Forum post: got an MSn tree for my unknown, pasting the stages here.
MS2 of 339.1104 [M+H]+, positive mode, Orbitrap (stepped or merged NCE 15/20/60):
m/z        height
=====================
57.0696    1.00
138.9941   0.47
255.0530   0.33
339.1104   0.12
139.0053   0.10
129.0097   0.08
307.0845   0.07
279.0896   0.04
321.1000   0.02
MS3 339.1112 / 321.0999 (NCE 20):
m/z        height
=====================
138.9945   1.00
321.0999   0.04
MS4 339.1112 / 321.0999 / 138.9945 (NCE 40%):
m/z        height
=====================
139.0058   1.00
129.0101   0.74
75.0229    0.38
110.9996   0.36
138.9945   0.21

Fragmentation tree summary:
C16H20ClN2O4+, minus H2O gives C16H18ClN2O3+, minus C9H14N2O2 gives C7H4ClO+
1. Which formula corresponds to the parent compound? C16H19ClN2O4
2. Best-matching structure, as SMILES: COC(=O)C1=NN(C(=O)c2cccc(Cl)c2)C(O)(C(C)(C)C)C1
